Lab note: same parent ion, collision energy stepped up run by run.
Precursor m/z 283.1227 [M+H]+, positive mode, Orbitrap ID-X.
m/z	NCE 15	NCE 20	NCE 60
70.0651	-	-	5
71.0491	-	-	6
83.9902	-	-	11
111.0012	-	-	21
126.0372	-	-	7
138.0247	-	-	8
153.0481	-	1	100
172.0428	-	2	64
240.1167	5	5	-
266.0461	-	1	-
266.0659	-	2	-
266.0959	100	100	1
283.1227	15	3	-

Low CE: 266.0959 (C12H16N3O2S+) most intense. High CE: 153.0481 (C7H9N2S+) most intense.
1. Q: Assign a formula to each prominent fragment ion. 266.0959 C12H16N3O2S+, 153.0481 C7H9N2S+, 111.0012 C4H3N2S+, 83.9902 C3H2NS+
2. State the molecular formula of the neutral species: C12H18N4O2S
3. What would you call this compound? N-(1-carbamoylpyrrolidin-3-yl)-2-(propan-2-yl)-1,3-thiazole-4-carboxamide
4. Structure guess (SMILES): CC(C)c1nc(C(=O)NC2CCN(C(N)=O)C2)cs1
